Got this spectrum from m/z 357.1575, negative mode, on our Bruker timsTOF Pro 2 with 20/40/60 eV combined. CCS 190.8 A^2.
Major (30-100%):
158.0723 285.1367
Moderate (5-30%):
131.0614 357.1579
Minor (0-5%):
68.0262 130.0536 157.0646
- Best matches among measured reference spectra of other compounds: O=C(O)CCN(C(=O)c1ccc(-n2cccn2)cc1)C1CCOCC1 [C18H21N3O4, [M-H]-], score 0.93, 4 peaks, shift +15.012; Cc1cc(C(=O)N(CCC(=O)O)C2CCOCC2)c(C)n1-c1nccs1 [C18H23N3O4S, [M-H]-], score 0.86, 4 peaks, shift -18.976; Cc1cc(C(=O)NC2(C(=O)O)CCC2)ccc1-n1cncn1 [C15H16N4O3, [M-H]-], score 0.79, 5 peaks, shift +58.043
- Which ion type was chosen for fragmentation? [M-H]-
- Which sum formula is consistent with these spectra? C18H22N4O4
- Write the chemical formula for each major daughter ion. 285.1367 C15H17N4O2-; 158.0723 C9H8N3-; 68.0262 C2H2N3-
- Annotation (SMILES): Cc1cc(-n2cncn2)ccc1C(=O)N(CCC(=O)O)C1CCOCC1
